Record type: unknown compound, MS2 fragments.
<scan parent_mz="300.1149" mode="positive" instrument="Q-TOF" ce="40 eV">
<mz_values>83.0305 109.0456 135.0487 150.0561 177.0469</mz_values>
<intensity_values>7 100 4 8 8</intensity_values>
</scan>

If [M+H]+ is correct, the neutral compound is 300.1149 - 1.0073 = 299.1076 Da.
32 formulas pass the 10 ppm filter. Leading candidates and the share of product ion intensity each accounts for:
C9H14FN9S -0.2 ppm, 100%
C8H16ClF2N7O +1.1 ppm, 100%
C13H15F2N3O3 -1.8 ppm, 100%
C16H14FN3O2 +2.1 ppm, 100%
C10H16F3N3O4 -5.6 ppm, 100%
Equally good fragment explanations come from C16H14FN3O2 and C9H14FN9S. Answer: C16H14FN3O2, with +2.1 ppm error and RDBE 11.
Fragment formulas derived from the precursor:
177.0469 C9H6FN2O+, loss of C7H9NO
109.0456 C7H6F+, loss of C9H9N3O2; fluorobenzyl
Output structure c12onc(-c3nc(Cc4ccccc4F)no3)c1CCCC2, formula C16H14FN3O2.
